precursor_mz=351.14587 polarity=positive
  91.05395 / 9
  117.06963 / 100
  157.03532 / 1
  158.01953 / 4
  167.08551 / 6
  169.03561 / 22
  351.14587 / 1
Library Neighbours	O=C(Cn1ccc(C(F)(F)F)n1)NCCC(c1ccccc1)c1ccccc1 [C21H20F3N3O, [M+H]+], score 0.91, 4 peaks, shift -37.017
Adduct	[M+H]+
Formula	C19H18N4O3
Fragments	169.03561 C5H5N4O3+, 167.08551 C13H11+, 117.06963 C9H9+, 91.05395 C7H7+
Diagnostic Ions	91.05395 = benzyl/tropylium
Rdbe	13
Smiles	c1ccc(C(CCNC(=O)c2n[nH]c(=O)[nH]c2=O)c2ccccc2)cc1
Instrument	Orbitrap ID-X
Collision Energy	30% (normalized)
